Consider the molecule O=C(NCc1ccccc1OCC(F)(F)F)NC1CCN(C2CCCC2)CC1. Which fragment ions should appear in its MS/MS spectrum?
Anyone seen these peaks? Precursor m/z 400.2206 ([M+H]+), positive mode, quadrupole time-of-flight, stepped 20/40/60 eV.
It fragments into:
m/z,abundance (%),label
84.081,23,C5H10N+
91.054,7,C7H7+
127.087,8,C6H11N2O+
152.144,59,C10H18N+
169.170,14,C10H21N2+
189.052,6,C9H8F3O+
195.150,28,C11H19N2O+
400.222,100,C20H29F3N3O2+
